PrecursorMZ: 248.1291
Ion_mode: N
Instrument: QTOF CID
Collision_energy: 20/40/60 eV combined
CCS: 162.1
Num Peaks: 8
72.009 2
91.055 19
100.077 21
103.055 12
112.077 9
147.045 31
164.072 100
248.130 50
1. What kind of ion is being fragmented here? [M-H]-
2. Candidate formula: C14H19NO3
3. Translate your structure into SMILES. CCCCC(=O)NC(Cc1ccccc1)C(=O)O
